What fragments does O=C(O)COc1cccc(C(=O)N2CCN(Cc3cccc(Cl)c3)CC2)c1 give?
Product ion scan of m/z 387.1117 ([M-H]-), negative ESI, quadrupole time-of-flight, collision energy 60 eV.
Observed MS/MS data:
mz,intensity
329.1085,10
203.0829,100
201.0669,4
161.0481,10
160.0404,8
148.0400,16
146.0245,5
136.0404,3
92.0269,4
